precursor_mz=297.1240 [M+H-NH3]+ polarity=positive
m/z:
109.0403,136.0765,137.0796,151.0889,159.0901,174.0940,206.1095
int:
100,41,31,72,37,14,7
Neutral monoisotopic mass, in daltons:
313.1426
Which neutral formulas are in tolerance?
C17H19N3O3 (+2.0 ppm), C14H23ClF3NO (+4.0 ppm), C14H23N3O3S (-8.7 ppm); 35 CHNOPSFCl formulas within 10 ppm
Give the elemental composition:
C17H19N3O3
Identify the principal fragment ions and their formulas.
151.0889 C8H11N2O+; 109.0403 C5H5N2O+
Which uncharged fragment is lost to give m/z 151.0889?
C9H6O2
Give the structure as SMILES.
COC1CC(C(N)=O)N(C(=O)c2ccc(-c3ccccc3)[nH]2)C1
MS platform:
Bruker timsTOF Pro 2
Collision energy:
40 eV
Collision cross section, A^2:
176.2
